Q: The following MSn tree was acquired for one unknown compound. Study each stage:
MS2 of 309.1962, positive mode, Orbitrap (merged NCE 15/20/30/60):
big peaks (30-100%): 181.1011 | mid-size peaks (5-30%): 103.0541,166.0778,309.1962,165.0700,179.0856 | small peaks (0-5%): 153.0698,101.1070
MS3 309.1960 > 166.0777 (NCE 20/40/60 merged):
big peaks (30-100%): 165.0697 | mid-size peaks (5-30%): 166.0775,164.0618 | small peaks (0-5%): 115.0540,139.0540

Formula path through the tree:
C20H25N2O+ -(C7H15N2O)-> C13H10+
adduct	[M+H]+
formula	C20H24N2O
smiles	C1CN(C)CCN1C(=O)C(C)(c1ccccc1)c1ccccc1
